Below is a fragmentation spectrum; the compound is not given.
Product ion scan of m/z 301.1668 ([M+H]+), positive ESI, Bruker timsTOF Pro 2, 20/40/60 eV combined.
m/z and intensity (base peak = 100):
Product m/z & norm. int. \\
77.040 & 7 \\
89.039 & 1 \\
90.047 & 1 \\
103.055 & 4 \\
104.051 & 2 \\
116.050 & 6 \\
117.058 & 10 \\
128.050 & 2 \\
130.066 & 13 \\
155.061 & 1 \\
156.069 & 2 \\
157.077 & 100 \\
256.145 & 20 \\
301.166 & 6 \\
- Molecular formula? C16H20N4O2
- SMILES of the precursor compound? CC1OCCN(Cc2ccn(-c3ccccc3)n2)C1C(N)=O
